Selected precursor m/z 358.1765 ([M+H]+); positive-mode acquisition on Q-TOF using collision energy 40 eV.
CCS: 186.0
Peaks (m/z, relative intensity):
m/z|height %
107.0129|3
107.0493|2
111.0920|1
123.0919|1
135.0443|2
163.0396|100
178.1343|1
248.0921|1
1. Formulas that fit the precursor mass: C19H23N3O4 (+1.0 ppm), C15H30F2NO2PS (-3.0 ppm), C12H20FN9O3 (+5.3 ppm); 55 CHNOPSFCl formulas within 10 ppm
2. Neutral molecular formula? C19H23N3O4
3. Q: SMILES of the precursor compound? Cc1nn(C)c(C)c1C1OCCC1NC(=O)c1cccc2c1OCCO2
